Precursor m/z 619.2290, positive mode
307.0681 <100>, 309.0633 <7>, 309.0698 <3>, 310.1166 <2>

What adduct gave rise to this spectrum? [2M+H]+
Molecular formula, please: C17H15N3O3
Chemical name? 2-{[2-(furan-2-yl)quinolin-4-yl]formamido}-N-methylacetamide
Please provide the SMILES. CNC(=O)CNC(=O)c1cc(-c2ccco2)nc2ccccc12
Instrument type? Bruker timsTOF Pro 2
Collision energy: 40 eV
Collision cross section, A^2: 235.2
